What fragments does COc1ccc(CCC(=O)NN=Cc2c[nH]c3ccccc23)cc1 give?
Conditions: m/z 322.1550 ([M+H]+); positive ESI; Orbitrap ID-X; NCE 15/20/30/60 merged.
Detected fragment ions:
**+++, > 30 %** 108.0440 116.0493 121.0646 136.0757 143.0603 160.0868 322.1545
**++, 5–30 %** 80.0491
